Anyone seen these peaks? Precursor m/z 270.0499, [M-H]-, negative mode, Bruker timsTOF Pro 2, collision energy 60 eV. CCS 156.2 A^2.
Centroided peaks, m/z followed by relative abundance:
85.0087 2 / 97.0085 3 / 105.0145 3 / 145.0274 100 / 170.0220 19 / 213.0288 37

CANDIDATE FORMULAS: C11H8F3N3O2 (+1.2 ppm), C13H12ClF2NO (-1.4 ppm), C8H10ClN7O2 (-4.7 ppm), C14H7F2N3O (+5.4 ppm), C6H11F2N5O3S (+7.8 ppm); 29 CHNOPSFCl formulas within 10 ppm
FORMULA: C11H8F3N3O2
SMILES: Cc1noc(NC(=O)c2cccc(C(F)(F)F)c2)n1
